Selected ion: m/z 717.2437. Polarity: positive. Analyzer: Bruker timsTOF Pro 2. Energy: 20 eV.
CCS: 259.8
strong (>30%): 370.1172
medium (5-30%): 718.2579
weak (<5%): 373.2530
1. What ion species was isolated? [2M+Na]+
2. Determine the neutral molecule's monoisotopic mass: 347.1281
3. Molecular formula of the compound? C17H18FN3O4
